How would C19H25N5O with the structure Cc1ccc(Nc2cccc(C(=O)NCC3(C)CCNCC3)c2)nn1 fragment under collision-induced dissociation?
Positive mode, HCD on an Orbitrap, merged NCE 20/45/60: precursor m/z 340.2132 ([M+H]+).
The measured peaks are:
>30%: 184.087 [C11H10N3+], 212.082 [C12H10N3O+], 340.213 [C19H26N5O+]
5-30%: 112.112 [C7H14N+], 143.060, 156.068 [C10H8N2+], 157.076 [C10H9N2+], 183.079
<5%: 92.049 [C6H6N+], 110.096 [C7H12N+], 169.064 [C10H7N3+]
